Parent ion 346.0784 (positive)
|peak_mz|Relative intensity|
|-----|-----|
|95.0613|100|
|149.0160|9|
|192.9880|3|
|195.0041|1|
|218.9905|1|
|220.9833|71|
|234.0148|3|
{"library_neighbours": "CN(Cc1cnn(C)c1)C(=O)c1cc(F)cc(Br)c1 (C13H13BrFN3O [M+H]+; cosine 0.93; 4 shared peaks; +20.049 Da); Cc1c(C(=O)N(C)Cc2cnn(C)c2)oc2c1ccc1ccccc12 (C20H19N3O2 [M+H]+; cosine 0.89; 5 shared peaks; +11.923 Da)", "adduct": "[M+H]+", "neutral_mass": "345.0703", "candidate_formulas": "C11H15ClF3N3O4 (+2.3 ppm), C17H16ClN3OS (+2.5 ppm), C9H17ClF5N3OS (+3.0 ppm), C9H20ClN5O3S2 (+4.4 ppm), C10H13ClFN9S (+7.0 ppm); 94 CHNOPSFCl formulas within 10 ppm", "formula": "C17H16ClN3OS", "fragments": "220.9833 C11H6ClOS+; 192.9880 C10H6ClS+; 95.0613 C5H7N2+", "smiles": "c1cc(Cl)ccc1-c1ccc(C(=O)N(C)Cc2cnn(C)c2)s1", "instrument": "Bruker timsTOF Pro 2", "collision_energy": "40 eV", "ccs": "193.5"}
